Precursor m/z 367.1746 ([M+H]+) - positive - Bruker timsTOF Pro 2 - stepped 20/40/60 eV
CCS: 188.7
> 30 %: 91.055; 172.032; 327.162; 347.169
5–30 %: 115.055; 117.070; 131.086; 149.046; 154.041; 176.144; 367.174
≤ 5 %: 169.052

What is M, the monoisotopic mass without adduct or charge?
366.1667
Parent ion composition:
C18H22F3N4O+
Base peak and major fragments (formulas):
347.169 C18H21F2N4O+; 327.162 C18H20FN4O+; 172.032 C6H4F2N3O+; 117.070 C9H9+; 91.055 C7H7+
Which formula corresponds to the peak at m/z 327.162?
C18H20FN4O+
Neutral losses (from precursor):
FH (hydrogen fluoride) to 347.169
Do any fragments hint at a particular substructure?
91.055 = benzyl/tropylium
Which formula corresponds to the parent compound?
C18H21F3N4O
Hydrogen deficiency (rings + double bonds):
9
functional_groups:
urea; benzene ring; piperidine; pyrazole; trifluoromethyl
Q: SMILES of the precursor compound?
Cn1cc(NC(=O)N2CCC(Cc3ccccc3)CC2)c(C(F)(F)F)n1
Exam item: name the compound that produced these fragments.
4-benzyl-N-[1-methyl-3-(trifluoromethyl)-1H-pyrazol-4-yl]piperidine-1-carboxamide
